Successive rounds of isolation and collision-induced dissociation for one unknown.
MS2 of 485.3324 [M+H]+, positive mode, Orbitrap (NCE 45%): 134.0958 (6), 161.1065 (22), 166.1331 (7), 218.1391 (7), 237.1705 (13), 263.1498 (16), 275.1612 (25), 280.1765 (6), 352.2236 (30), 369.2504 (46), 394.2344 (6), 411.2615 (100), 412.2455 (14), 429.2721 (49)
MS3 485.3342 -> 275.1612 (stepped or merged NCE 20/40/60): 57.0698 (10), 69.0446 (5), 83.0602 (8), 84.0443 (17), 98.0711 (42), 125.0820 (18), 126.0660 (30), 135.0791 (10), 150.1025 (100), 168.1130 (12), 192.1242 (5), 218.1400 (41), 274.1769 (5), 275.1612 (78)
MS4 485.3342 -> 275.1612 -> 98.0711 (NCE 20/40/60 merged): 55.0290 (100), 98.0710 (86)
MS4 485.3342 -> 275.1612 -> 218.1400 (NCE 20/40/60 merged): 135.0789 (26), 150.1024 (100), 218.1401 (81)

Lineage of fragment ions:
C25H41N8O2+ -(C12H22N2O)-> C13H19N6O+ -(C2H3NO)-> C11H16N5+
Elemental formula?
C25H40N8O2
Molecular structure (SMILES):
CC(=O)NC1CC(NC(C)(C)C)CCC1N1CCC(Nc2ncnc3cc(C(C)(C)C)nn23)C1=O
